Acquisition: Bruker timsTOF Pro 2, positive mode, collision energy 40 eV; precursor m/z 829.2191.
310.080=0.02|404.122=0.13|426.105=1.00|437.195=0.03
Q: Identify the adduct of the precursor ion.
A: [2M+Na]+
Q: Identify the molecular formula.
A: C20H16F3N3O3
